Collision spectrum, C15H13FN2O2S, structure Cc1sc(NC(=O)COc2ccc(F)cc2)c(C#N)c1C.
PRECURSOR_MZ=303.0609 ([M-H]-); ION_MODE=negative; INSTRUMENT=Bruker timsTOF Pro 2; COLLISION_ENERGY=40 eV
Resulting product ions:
strong (>30%): 111.026 [C6H4FO-] 150.026 [C7H6N2S-]
medium (5-30%): 124.023 136.023 [C7H6NS-] 245.054 [C13H10FN2S-]
weak (<5%): 65.016 91.019 [C6H3O-] 116.037 151.019
Collision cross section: 172.5
